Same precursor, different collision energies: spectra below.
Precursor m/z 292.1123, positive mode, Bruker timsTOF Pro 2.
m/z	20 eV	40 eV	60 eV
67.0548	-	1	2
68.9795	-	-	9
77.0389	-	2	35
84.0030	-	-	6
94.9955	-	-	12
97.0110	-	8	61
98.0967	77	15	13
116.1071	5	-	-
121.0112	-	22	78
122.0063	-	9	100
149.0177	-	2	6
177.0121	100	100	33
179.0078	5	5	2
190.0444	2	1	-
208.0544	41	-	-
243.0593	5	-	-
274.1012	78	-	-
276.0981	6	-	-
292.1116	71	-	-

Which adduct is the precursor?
[M+H]+
Fragmentation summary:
274.1012 C14H16N3OS+, 208.0544 C9H10N3OS+, 177.0121 C8H5N2OS+, 98.0967 C6H12N+, 77.0389 C6H5+
Molecular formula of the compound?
C14H17N3O2S
Compound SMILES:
C(=O)(c1cc(-c2cccs2)n[nH]1)N(C)C1CCCC1O
Compound:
N-[(1R,2R)-2-hydroxycyclopentyl]-N-methyl-3-(thiophen-2-yl)-1H-pyrazole-5-carboxamide
